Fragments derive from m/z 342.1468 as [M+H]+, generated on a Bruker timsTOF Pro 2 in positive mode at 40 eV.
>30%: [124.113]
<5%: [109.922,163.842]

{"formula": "C15H23N3O4S", "fragments": "124.113 C8H14N+", "smiles": "CS(=O)(=O)NCc1ccc(C(=O)NC2CC2C2CCNCC2)o1"}
